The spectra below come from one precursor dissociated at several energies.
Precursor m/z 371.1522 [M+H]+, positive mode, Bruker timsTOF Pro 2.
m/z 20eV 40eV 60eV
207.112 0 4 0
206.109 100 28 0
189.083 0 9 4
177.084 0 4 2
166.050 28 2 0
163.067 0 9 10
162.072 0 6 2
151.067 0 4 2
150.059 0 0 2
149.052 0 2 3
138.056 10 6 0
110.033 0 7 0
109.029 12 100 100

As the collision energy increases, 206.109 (C11H13FN3+) gives way to 109.029 (C6H5O2+) as the dominant ion.
Q: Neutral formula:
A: C19H19FN4O3
Q: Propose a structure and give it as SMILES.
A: Cc1occc1C(=O)NCC(=O)N1CCN(c2cccc(F)c2C#N)CC1
